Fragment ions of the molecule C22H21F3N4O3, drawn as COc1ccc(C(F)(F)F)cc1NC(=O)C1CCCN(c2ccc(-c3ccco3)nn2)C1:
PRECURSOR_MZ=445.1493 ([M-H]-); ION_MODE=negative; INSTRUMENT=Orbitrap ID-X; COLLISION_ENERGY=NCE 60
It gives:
m_z = [240.0632, 202.0112, 186.0664, 186.0163, 182.0051, 175.0242, 160.0508, 159.0557]
rel = [0.594, 1.000, 0.269, 0.080, 0.036, 0.519, 0.033, 0.047]
label = ["", "", "C10H8N3O-", "", "C8H2F2NO2-", "", "C8H6N3O-", "C9H7N2O-"]
